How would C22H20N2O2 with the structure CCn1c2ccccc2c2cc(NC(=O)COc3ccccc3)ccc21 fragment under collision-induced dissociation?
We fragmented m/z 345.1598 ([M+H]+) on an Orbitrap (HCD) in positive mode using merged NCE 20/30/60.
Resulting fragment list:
107.049	11	C7H7O+
194.084	41	C13H10N2+
195.091	59	C13H11N2+
208.112	45
209.107	18	C14H13N2+
210.115	59	C14H14N2+
211.123	9	C14H15N2+
222.079	61	C14H10N2O+
223.123	72	C15H15N2+
251.118	48	C16H15N2O+
252.126	61	C16H16N2O+
345.159	100	C22H21N2O2+
